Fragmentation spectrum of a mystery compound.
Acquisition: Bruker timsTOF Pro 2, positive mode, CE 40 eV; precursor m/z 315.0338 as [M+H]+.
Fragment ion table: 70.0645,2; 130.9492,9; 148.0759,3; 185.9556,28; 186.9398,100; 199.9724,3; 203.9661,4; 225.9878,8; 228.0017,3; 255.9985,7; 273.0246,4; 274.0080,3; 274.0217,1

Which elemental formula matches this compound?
C12H15BrN2O3
Assigned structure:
C(=O)(NC1(C)CN(C(C)=O)C1)c1cc(C)c(Br)o1
What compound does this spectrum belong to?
N-(1-acetyl-3-methylazetidin-3-yl)-5-bromo-4-methylfuran-2-carboxamide
